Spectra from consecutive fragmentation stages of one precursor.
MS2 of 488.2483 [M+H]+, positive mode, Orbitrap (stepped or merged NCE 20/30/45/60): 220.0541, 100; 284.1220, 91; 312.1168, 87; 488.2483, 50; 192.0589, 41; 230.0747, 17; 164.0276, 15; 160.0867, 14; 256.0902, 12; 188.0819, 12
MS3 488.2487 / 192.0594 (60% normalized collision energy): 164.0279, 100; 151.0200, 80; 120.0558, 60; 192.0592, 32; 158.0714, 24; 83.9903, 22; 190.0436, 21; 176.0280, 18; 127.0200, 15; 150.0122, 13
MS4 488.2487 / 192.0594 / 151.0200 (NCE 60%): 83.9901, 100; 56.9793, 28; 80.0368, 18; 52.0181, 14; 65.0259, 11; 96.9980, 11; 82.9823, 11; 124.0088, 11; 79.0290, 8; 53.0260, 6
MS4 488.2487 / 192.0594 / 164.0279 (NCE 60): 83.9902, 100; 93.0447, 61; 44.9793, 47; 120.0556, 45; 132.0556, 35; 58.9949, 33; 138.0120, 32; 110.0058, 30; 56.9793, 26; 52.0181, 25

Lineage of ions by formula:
C28H34N5OS+, minus C19H24N2O gives C9H10N3S+, minus C3H5 gives C6H5N3S+
C28H34N5OS+, minus C19H24N2O gives C9H10N3S+, minus C2H4 gives C7H6N3S+
Formula: C28H33N5OS
Class: Diazinanes / Piperazines
Name: 2-{3-[4-(3-METHYLPHENYL)PIPERAZINE-1-CARBONYL]PIPERIDIN-1-YL}-3-[(4-METHYLPHENYL)SULFANYL]PYRAZINE
Smiles: Cc1ccc(Sc2nccnc2N2CCCC(C(=O)N3CCN(c4cccc(C)c4)CC3)C2)cc1
